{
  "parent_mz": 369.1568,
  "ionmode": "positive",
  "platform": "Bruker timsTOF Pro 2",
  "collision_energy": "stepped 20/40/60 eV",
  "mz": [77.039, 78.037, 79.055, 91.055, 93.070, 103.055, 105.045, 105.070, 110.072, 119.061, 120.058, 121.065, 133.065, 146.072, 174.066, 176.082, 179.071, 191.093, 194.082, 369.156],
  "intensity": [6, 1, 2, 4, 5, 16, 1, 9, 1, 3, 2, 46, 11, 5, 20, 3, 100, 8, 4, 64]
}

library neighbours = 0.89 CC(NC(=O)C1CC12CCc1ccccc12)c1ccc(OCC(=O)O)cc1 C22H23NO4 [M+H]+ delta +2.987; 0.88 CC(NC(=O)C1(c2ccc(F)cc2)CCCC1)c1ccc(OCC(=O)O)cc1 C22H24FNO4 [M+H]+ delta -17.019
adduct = [M+H]+
candidate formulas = C9H24ClF3N8S (+2.7 ppm), C19H20N4O4 (+2.9 ppm), C19H28O3S2 (+4.2 ppm), C14H20F4N4O3 (+6.4 ppm), C8H24Cl2F2N10 (-9.6 ppm); 82 CHNOPSFCl formulas within 10 ppm
formula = C19H20N4O4
fragments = 179.071 C10H11O3+; 174.066 C9H8N3O+; 121.065 C8H9O+
smiles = Cc1cc2ncc(C(=O)NC(C)c3ccc(OCC(=O)O)cc3)c(C)n2n1
name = 2-{4-[1-({2,7-dimethylpyrazolo[1,5-a]pyrimidin-6-yl}formamido)ethyl]phenoxy}acetic acid
